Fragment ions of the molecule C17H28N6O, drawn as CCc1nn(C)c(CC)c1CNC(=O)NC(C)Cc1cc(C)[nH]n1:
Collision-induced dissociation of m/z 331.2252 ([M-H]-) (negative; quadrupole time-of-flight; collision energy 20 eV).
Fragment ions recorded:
<pre>
- 95.062(5) "C5H7N2-"
- 121.076(2) "C7H9N2-"
- 138.103(100) "C7H12N3-"
- 164.082(6) "C8H10N3O-"
- 209.142(3) "C10H17N4O-"
- 331.225(2) "C17H27N6O-"
</pre>
Ion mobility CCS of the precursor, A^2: 184.9
